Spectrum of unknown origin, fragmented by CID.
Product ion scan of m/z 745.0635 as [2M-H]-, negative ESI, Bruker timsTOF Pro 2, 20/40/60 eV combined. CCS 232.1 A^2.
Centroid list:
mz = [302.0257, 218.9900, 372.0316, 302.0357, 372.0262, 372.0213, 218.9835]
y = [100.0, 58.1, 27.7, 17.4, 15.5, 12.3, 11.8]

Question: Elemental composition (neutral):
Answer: C13H15ClF3NO4S
Question: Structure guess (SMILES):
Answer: c1(S(=O)(=O)N2CCC(O)(C(F)(F)F)C2)cc(Cl)c(OC)cc1C
